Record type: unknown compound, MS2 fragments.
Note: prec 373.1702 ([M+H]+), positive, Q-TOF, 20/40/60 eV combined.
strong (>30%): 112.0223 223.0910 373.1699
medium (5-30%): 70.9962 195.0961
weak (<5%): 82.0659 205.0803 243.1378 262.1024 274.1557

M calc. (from [M+H]+): 373.1702 - 1.0073 = 372.1629 Da
Formula: C19H24N4O2S, +2.5 ppm, RDBE 10 (one of 82 candidates at 10 ppm).
Observed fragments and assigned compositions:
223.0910 C11H15N2OS+, loss of C8H10N2O
195.0961 C10H15N2S+, loss of C9H10N2O2
112.0223 C5H6NS+, loss of C14H19N3O2
Match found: C19H24N4O2S / CC(=O)Nc1ccc(NC(=O)C2CCN(Cc3csc(C)n3)CC2)cc1
